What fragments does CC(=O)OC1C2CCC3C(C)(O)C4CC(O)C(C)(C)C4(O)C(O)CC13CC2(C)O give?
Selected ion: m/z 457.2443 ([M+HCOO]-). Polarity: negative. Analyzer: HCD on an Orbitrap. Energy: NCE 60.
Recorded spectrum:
>30%: [44.9981 [CHO2-] / 57.0345 [C3H5O-] / 149.0973 [C10H13O-] / 257.1538 [C17H21O2-] / 279.1743 / 297.1846 [C20H25O2-] / 315.1950 [C20H27O3-] / 351.2157 [C20H31O5-] / 369.2264 [C20H33O6-]]
5-30%: [59.0137 [C2H3O2-] / 101.0609 [C5H9O2-] / 333.2053 [C20H29O4-]]
